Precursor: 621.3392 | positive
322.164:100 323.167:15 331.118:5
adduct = [2M+Na]+
formula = C16H21N5O
instrument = Bruker timsTOF Pro 2
collision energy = 20 eV
ccs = 227.7
